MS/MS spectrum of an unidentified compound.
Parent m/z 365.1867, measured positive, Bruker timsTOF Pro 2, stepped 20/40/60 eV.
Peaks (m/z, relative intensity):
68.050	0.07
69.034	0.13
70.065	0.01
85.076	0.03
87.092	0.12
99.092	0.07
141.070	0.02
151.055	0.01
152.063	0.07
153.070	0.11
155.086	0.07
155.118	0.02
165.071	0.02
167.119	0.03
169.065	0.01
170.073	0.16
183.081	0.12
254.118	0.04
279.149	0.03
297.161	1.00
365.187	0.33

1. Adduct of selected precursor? [M+H]+
2. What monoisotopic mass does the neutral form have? 364.1787
3. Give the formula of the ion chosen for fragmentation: C22H25N2O3+
4. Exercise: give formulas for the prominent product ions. 297.161 C18H21N2O2+, 183.081 C13H11O+, 170.073 C12H10O+, 155.086 C12H11+, 153.070 C12H9+, 99.092 C5H11N2+, 87.092 C4H11N2+, 69.034 C4H5O+
5. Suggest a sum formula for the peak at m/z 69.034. C4H5O+
6. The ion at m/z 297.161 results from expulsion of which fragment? C4H4O
7. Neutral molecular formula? C22H24N2O3
8. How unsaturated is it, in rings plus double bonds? 12
9. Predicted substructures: amide, benzene ring, piperazine
10. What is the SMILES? O=C(COc1ccc(-c2ccccc2)cc1)N1CCN(C(=O)C2CC2)CC1
